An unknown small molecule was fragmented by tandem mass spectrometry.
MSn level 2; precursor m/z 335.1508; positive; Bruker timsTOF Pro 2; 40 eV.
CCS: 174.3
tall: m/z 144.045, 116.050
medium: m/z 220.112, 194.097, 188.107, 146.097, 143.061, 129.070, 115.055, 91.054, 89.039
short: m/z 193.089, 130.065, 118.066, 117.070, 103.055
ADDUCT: [M+H]+
FORMULA: C19H18N4O2
SMILES: O=C(c1ccccc1-n1ccnn1)N1CCOC(c2ccccc2)C1
